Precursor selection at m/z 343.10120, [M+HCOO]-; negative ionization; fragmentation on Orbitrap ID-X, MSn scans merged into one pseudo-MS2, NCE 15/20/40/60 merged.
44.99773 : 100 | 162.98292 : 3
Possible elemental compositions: C13H19ClN4S (+3.7 ppm), C13H13F3N4O (-3.9 ppm), C8H19N4O6P (-4.1 ppm), C15H16F2O4 (+4.5 ppm); 18 CHNOPSFCl formulas within 5 ppm. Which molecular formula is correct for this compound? C13H13F3N4O. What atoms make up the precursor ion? C14H14F3N4O3-. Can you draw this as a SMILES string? CCC(=O)NCc1cn(-c2cccc(C(F)(F)F)c2)nn1.
